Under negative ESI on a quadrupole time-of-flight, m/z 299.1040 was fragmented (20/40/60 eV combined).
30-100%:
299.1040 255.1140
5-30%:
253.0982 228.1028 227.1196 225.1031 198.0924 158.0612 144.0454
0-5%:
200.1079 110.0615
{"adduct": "[M-H]-", "formula": "C16H16N2O4", "name": "1-[3-(1,3-oxazol-5-yl)benzoyl]piperidine-2-carboxylic acid", "smiles": "O=C(O)C1CCCCN1C(=O)c1cccc(-c2cnco2)c1"}
